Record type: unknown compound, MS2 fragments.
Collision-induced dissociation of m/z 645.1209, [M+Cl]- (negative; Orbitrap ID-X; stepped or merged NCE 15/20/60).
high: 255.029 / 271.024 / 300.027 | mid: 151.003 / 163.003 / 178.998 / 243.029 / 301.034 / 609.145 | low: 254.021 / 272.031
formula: C27H30O16
smiles: CC1OC(OCC2OC(Oc3c(-c4ccc(O)c(O)c4)oc4cc(O)cc(O)c4c3=O)C(O)C(O)C2O)C(O)C(O)C1O
name: RUTIN
reported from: Hypericum perforatum, Styphnolobium japonicum, Vitis vinifera and others
